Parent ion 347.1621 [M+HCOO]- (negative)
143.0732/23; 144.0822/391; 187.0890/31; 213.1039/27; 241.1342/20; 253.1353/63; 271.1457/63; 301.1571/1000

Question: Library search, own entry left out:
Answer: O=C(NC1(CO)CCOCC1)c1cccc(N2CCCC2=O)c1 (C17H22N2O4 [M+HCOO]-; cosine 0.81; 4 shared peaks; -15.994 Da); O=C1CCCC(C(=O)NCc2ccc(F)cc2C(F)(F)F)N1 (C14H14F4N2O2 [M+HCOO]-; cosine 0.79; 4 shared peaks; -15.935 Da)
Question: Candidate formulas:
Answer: C17H22N2O3 (+2.8 ppm), C16H27ClO3 (-3.2 ppm), C15H24F2N2S (+3.5 ppm), C15H19FN6 (-5.4 ppm); 22 CHNOPSFCl formulas within 10 ppm
Question: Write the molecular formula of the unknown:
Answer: C17H22N2O3
Question: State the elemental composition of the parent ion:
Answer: C18H23N2O5-
Question: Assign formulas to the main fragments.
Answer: 301.1571 C17H21N2O3-; 253.1353 C16H17N2O-; 144.0822 C10H10N-
Question: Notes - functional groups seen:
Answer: amide; alcohol; benzene ring; indole
Question: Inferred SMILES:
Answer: Cc1ccc2[nH]c(C(=O)NC3CC(CO)(CO)C3)cc2c1C
Question: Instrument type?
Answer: Bruker timsTOF Pro 2
Question: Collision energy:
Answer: 20/40/60 eV combined
Question: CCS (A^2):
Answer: 186.5
